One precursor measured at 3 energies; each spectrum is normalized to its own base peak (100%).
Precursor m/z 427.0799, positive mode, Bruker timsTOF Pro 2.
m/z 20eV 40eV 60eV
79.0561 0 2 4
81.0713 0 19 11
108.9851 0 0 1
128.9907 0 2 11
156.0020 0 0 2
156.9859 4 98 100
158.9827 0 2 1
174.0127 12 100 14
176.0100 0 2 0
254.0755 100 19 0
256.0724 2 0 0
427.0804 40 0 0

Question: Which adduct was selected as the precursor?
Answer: [M+H]+
Question: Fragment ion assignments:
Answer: 128.9907 C6H3ClF+; 81.0713 C6H9+
Question: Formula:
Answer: C20H18Cl2F2N2O2
Question: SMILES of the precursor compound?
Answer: O=C(NC1CCC(NC(=O)c2ccc(F)cc2Cl)CC1)c1ccc(F)cc1Cl
Question: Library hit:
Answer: 2-chloro-N-[4-(2-chloro-4-fluorobenzamido)cyclohexyl]-4-fluorobenzamide
